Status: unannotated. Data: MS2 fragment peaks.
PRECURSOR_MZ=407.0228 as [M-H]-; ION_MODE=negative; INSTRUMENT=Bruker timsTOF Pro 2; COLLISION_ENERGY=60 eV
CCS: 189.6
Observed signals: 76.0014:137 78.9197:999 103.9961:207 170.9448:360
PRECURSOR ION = C15H15BrF3N2O3-
FRAGMENTS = 170.9448 C6H4BrO-, 78.9197 Br-, 76.0014 C2F2N-
FORMULA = C15H16BrF3N2O3
RDBE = 7
GROUPS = amide, benzene ring, piperidine, trifluoromethyl, aryl bromide
SMILES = O=C(NCC(F)(F)F)C(=O)N1CCC(Oc2cccc(Br)c2)CC1
